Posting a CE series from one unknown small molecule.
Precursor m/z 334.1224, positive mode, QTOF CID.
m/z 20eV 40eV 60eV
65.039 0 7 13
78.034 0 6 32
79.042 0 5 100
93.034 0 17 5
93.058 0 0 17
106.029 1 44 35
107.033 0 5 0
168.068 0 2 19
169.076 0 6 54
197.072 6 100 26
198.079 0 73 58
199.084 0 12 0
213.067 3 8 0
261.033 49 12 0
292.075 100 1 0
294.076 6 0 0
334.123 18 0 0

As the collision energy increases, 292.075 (C13H14N3O3S+) gives way to 79.042 (C5H5N+) as the dominant ion.
adduct: [M+H]+
fragments: 292.075 C13H14N3O3S+, 261.033 C12H9N2O3S+, 198.079 C12H10N2O+, 197.072 C12H9N2O+, 169.076 C11H9N2+, 106.029 C6H4NO+, 93.058 C6H7N+, 79.042 C5H5N+
formula: C16H19N3O3S
smiles: CC(C)N(C)S(=O)(=O)c1ccc(NC(=O)c2ccncc2)cc1
